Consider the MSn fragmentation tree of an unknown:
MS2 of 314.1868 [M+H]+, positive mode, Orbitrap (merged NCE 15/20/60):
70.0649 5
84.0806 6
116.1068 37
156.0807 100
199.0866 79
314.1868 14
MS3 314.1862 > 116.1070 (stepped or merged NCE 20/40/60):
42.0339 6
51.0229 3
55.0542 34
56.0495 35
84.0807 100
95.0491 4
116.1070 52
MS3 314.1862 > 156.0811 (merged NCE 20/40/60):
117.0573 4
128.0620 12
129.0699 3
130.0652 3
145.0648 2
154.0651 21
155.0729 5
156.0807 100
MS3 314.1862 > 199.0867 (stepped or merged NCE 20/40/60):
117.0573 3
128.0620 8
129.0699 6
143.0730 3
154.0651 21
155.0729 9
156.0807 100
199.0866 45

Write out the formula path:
C18H24N3O2+ -(C12H10N2O)-> C6H14NO+
C18H24N3O2+ -(C7H14N2O2)-> C11H10N+
C18H24N3O2+ -(C6H13NO)-> C12H11N2O+
Determine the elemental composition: C18H23N3O2. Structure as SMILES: c1ccc2cccnc2c1CCNC(=O)N1CCC(OC)CC1.
